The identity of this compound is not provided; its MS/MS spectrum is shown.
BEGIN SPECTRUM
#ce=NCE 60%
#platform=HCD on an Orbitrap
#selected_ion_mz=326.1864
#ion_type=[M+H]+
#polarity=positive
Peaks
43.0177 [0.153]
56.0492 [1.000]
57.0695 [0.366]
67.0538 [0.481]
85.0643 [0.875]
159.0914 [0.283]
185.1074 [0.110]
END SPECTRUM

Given [M+H]+, one obtains M = 326.1864 - 1.0073 = 325.1791 Da.
Mass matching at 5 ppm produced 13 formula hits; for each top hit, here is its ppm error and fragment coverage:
C10H25FN7O2P 0.0 ppm, 91%
C19H23N3O2 +0.3 ppm, 100%
C9H21F2N9O2 +1.5 ppm, 100%
C11H27N5O4S +2.3 ppm, 91%
C16H24FN3O3 -3.2 ppm, 97%
Fragment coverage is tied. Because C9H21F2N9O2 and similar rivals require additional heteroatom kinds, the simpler C19H23N3O2 is chosen (+0.3 ppm; RDBE 10).
My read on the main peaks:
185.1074 C12H13N2+, loss of C7H11NO2
159.0914 C10H11N2+, loss of C9H13NO2
85.0643 C5H9O+, loss of C14H15N3O
67.0538 C5H7+, loss of C14H17N3O2
57.0695 C4H9+, loss of C15H15N3O2; butyl cation
56.0492 C3H6N+, loss of C16H18N2O2
43.0177 C2H3O+, loss of C17H21N3O
Fragment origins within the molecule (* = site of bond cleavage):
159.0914 *n1c(C2CC2)nc2ccccc21
85.0643 *C1CCOCC1
56.0492 *C1CN(*)C1
Answer: C19H23N3O2, n1c(C2CC2)n(C2CN(C(=O)C3CCOCC3)C2)c2ccccc12
